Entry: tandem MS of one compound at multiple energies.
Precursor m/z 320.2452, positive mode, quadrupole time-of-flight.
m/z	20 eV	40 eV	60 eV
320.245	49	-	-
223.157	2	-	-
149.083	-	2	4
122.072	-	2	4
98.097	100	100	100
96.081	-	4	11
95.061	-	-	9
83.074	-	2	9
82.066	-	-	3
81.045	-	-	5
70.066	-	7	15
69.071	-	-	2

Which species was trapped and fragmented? [M+H]+. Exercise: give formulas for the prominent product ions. 98.097 C6H12N+; 96.081 C6H10N+; 70.066 C4H8N+. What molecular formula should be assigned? C17H29N5O. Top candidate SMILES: CNc1nc(C)cc(C(=O)N(CC(C)C)C2CCN(C)CC2)n1.
